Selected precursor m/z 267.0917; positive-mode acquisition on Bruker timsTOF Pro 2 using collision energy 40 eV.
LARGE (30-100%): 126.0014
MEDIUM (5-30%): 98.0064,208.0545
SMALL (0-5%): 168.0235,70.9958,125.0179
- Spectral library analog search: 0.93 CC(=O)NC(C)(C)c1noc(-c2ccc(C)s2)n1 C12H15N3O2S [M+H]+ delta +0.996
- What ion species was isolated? [M+H]+
- MolecularFormula: C11H14N4O2S
- m/z 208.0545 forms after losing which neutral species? C2H5NO
- Tentative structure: n1oc(-c2scnc2C)nc1C(C)(C)NC(C)=O
